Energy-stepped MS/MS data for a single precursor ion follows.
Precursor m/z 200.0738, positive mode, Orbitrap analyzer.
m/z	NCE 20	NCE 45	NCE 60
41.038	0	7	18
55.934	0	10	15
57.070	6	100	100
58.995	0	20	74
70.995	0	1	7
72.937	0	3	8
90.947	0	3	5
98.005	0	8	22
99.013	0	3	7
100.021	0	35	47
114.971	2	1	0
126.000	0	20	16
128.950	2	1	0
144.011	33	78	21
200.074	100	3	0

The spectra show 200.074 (C9H14NO2S+) as the strongest signal at low energy, with 57.070 (C4H9+) taking its place at high energy.
Q: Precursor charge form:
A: [M+H]+
Q: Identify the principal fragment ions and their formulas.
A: 144.011 C5H6NO2S+, 126.000 C5H4NOS+, 100.021 C4H6NS+, 98.005 C4H4NS+, 57.070 C4H9+, 41.038 C3H5+
Q: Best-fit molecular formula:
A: C9H13NO2S
Q: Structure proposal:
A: CC(C)(C)Cc1ncc(C(=O)O)s1
Q: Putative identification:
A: 2-(2,2-dimethylpropyl)-1,3-thiazole-5-carboxylic acid
